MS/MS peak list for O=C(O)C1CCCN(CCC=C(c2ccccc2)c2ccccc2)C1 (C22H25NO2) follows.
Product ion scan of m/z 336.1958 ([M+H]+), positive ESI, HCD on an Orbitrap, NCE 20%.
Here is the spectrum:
strong (>30%): 129.0698 [C10H9+] 336.1970 [C22H26NO2+]
medium (5-30%): 91.0541 [C7H7+] 207.1172 [C16H15+]
